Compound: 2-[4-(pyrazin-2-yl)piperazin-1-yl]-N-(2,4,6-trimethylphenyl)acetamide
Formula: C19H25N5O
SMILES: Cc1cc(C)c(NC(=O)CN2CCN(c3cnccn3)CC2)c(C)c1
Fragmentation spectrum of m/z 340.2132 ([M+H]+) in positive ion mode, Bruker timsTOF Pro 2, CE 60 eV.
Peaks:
strong [30-100%]: m/z 79.030; 122.072; 148.088
medium [5-30%]: m/z 82.066; 95.061; 98.084; 106.041; 108.057; 120.056; 133.064; 134.071; 146.072; 147.068; 162.091
weak [0-5%]: m/z 81.046; 93.045; 107.061; 119.061; 132.056; 161.083
